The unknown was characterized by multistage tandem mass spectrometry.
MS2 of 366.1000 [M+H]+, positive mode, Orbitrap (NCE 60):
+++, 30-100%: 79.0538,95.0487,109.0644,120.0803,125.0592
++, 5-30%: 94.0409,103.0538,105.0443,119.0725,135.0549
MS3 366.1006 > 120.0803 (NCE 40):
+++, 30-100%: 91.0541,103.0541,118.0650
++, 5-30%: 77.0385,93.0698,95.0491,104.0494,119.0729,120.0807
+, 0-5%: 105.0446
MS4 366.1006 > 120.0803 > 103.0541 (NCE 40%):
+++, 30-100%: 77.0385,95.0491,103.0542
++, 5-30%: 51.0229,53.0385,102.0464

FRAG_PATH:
C17H20NO6S+ -(C9H10O6S)-> C8H10N+ -(H3N)-> C8H7+
{"formula": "C17H19NO6S", "smiles": "COc1ccc(OC)c(S(=O)(=O)NC(Cc2ccccc2)C(=O)O)c1"}
